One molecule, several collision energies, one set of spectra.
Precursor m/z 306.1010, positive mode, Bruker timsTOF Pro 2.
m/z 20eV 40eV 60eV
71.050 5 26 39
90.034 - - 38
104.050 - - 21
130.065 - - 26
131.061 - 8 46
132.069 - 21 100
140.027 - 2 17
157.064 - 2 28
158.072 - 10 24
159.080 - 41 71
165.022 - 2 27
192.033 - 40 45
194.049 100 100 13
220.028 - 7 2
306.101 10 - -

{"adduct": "[M+H]+", "fragments": "194.049 C9H9ClN3+, 192.033 C9H7ClN3+, 158.072 C9H8N3+, 140.027 C7H7ClN+, 90.034 C6H4N+, 71.050 C4H7O+", "formula": "C15H16ClN3O2", "smiles": "O=C(CC1CCCO1)Nc1ccc(Cl)cc1-n1cccn1", "name": "N-[4-chloro-2-(1H-pyrazol-1-yl)phenyl]-2-(oxolan-2-yl)acetamide"}
